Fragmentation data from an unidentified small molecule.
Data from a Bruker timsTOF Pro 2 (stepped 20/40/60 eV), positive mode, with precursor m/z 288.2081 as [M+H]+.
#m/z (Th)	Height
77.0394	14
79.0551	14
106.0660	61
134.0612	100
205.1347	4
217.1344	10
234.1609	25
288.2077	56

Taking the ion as [M+H]+, the neutral mass is 288.2081 - 1.0073 = 287.2008 Da.
Got 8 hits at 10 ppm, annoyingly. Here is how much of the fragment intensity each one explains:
C15H30NO2P -2.1 ppm, 23%
C17H25N3O +3.7 ppm, 100%
C10H22FN9 +9.1 ppm, 56%
Fragment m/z 134.0612 (C8H8NO+) is derivable from C17H25N3O only; C10H22FN9 lacks the atoms for it.
Consensus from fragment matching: C17H25N3O (+3.7 ppm error, RDBE 7).
Breaking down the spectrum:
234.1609 C13H20N3O+, loss of C4H6
217.1344 C13H17N2O+, loss of C4H9N
205.1347 C12H17N2O+, loss of C5H9N
134.0612 C8H8NO+, loss of C9H18N2
106.0660 C7H8N+, loss of C10H18N2O
79.0551 C6H7+, loss of C11H19N3O
77.0394 C6H5+, loss of C11H21N3O
Fragment-to-structure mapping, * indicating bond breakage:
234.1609 *NC1CCN(C(=O)c2ccc(C)nc2C)CC1
217.1344 *C1CCN(C(=O)c2ccc(C)nc2C)CC1
205.1347 *CCN(CC*)C(=O)c1ccc(C)nc1C
134.0612 *C(=O)c1ccc(C)nc1C
This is N-(cyclopropylmethyl)-1-(2,6-dimethylpyridine-3-carbonyl)piperidin-4-amine (C17H25N3O): Cc1ccc(C(=O)N2CCC(NCC3CC3)CC2)c(C)n1
